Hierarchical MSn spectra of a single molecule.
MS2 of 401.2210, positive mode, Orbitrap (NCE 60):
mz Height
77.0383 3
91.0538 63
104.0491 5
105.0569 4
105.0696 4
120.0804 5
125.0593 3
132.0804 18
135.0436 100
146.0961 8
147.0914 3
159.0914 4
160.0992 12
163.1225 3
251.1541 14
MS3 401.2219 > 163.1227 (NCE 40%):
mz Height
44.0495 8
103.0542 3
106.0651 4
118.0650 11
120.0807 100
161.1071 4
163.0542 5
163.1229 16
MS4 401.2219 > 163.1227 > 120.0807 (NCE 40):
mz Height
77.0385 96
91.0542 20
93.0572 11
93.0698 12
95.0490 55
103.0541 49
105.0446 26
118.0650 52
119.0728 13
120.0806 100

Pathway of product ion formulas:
C26H29N2O2+ -(C16H14O2)-> C10H15N2+ -(C2H5N)-> C8H10N+
adduct: [M+H]+
formula: C26H28N2O2
smiles: COc1ccc(C(=O)CC(c2ccccc2)N2CCN(c3ccccc3)CC2)cc1
